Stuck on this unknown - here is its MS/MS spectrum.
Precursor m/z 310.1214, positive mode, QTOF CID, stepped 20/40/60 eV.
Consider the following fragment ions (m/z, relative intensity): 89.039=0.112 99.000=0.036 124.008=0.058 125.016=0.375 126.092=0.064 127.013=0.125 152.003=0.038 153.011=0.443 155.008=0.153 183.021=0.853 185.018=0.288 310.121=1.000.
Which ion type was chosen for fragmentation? [M+H]+. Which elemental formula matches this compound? C16H20ClNO3. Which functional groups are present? ester; methoxy; tertiary amine; benzene ring; pyrrolidine; aryl chloride. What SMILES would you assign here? COC(=O)c1ccc(Cl)c(CN2CCC3(CCOC3)C2)c1.
